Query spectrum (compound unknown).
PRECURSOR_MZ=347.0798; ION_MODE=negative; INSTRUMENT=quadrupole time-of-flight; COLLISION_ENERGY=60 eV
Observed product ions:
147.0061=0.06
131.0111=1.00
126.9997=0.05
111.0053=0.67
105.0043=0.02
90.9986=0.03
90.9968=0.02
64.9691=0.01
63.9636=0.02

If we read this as [M-H]-, the neutral should be 347.0798 + 1.0073 = 348.0871 Da.
formula_candidates=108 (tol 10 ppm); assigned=C13H15F3N4O2S; error=+0.8 ppm; rdbe=7
Candidate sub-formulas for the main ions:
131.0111 C6H2F3-, loss of C7H12N4O2S
111.0053 C6HF2-, loss of C7H13FN4O2S
Compound: CC(C)c1nnc(CNS(=O)(=O)c2cc(F)c(F)c(F)c2)n1C; Formula: C13H15F3N4O2S
